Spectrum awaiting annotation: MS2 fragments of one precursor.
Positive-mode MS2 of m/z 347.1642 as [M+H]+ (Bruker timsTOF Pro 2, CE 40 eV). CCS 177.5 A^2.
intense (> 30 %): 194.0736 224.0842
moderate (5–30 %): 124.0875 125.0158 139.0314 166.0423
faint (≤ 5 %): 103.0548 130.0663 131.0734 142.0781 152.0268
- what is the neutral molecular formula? C18H23ClN4O
- Structure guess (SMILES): CC1COC(c2cccc(Cl)c2)CN1Cc1nnc2n1CCCC2
